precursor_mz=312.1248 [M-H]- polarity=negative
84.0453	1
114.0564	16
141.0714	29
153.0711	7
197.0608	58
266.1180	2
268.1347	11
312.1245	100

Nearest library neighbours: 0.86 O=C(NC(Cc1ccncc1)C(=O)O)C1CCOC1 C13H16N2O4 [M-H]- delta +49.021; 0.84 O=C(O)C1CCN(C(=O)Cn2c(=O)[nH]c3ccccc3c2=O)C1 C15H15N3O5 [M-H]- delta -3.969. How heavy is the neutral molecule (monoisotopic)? 313.1314. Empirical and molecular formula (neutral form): C18H19NO4. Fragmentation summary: 268.1347 C17H18NO2-, 197.0608 C13H9O2-, 153.0711 C12H9-, 141.0714 C11H9-, 114.0564 C5H8NO2-. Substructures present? carboxylic acid; amide; benzene ring. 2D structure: O=C(O)C(Cc1cccc2ccccc12)NC(=O)C1CCCO1. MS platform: Bruker timsTOF Pro 2. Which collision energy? 20 eV. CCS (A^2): 172.4.
